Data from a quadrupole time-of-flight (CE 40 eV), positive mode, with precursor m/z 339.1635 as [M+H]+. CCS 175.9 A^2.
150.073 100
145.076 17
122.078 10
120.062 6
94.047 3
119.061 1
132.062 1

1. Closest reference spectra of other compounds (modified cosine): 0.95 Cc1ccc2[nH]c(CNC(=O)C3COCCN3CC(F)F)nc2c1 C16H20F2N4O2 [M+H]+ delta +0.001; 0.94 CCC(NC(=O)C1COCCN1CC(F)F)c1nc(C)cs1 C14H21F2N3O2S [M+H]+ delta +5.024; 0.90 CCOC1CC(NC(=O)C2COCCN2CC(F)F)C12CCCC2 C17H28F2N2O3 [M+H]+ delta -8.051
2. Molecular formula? C16H20F2N4O2
3. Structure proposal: Cc1cccn2cc(CNC(=O)C3COCCN3CC(F)F)nc12
